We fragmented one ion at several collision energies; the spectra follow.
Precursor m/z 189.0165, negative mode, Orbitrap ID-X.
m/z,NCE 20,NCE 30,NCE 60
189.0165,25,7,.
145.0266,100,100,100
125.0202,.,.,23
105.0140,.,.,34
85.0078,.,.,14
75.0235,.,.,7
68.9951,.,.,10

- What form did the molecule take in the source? [M-H]-
- Note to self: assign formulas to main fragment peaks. 145.0266 C7H4F3-; 125.0202 C7H3F2-; 105.0140 C7H2F-; 85.0078 C7H-; 68.9951 CF3-
- Chemical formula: C8H5F3O2
- Inferred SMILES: O=C(O)c1cccc(C(F)(F)F)c1
- What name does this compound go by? 3-(Trifluoromethyl)benzoic acid
